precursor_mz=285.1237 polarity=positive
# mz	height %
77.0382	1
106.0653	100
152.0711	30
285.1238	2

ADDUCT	[M+H]+
CANDIDATE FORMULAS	C16H16N2O3 (+1.2 ppm), C11H19F3N2OS (-2.1 ppm), C13H20ClF3O (+3.3 ppm), C16H16F4 (-8.4 ppm); 33 CHNOPSFCl formulas within 10 ppm
FORMULA	C16H16N2O3
SMILES	O=C(CNc1ccccc1)Nc1cccc2c1OCCO2
INSTRUMENT	Bruker timsTOF Pro 2
COLLISION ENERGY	20 eV
CCS	166.9
